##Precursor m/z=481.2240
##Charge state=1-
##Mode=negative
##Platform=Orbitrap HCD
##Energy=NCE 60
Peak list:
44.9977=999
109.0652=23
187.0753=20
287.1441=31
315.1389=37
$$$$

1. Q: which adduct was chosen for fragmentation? [M+HCOO]-
2. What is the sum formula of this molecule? C24H33FO6
3. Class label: Hydroxysteroids
4. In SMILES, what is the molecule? CC1(C)OC2CC3C4CC(F)C5=CC(=O)CCC5(C)C4C(O)CC3(C)C2(C(=O)CO)O1
5. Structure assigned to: flurandrenolide
